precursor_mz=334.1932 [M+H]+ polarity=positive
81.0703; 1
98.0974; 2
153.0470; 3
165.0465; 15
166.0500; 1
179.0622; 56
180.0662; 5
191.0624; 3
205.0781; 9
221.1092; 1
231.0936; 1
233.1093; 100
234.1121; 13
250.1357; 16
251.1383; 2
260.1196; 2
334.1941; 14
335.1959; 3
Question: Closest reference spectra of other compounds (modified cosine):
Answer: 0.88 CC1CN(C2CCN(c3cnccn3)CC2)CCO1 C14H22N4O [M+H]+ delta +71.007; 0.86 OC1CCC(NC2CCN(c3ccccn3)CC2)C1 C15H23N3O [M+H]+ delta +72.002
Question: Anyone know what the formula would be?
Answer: C18H24FN3O2
Question: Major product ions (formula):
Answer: 250.1357 C13H17FN3O+; 233.1093 C13H14FN2O+; 205.0781 C11H10FN2O+; 191.0624 C10H8FN2O+; 179.0622 C9H8FN2O+; 165.0465 C8H6FN2O+
Question: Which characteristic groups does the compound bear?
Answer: amide, benzene ring, piperidine, aryl fluoride
Question: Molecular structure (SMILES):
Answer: CC(C)(C)C(=O)NCC1CCCN(c2nc3ccc(F)cc3o2)C1
Question: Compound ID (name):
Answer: N-{[1-(6-fluoro-1,3-benzoxazol-2-yl)piperidin-3-yl]methyl}-2,2-dimethylpropanamide
Question: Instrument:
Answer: Bruker timsTOF Pro 2
Question: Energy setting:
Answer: 40 eV
Question: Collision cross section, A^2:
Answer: 179.8
